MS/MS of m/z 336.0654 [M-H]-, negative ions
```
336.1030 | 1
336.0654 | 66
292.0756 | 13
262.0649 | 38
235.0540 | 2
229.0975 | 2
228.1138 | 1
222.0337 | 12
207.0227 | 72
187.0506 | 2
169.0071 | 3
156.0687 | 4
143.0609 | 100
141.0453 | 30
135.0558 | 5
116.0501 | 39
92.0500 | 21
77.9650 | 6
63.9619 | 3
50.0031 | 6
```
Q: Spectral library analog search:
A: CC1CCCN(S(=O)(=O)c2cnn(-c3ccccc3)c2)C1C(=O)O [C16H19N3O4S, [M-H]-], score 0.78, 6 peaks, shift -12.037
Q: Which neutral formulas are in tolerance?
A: C14H15N3O5S (-1.7 ppm), C10H18ClF2NO7 (-3.9 ppm), C10H8F5N7O (+4.8 ppm), C14H12FN3O6 (+4.9 ppm); 46 CHNOPSFCl formulas within 5 ppm
Q: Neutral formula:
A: C14H15N3O5S
Q: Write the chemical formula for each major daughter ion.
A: 292.0756 C13H14N3O3S-; 262.0649 C12H12N3O2S-; 222.0337 C9H8N3O2S-; 207.0227 C9H7N2O2S-; 143.0609 C9H7N2-; 141.0453 C9H5N2-; 77.9650 NO2S-; 50.0031 C3N-
Q: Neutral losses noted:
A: CO2 (carbon dioxide) to 292.0756
Q: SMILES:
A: O=C(O)C1(NS(=O)(=O)c2cnn(-c3ccccc3)c2)CCOC1
Q: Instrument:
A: Orbitrap ID-X
Q: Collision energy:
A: NCE 20/30/60 merged
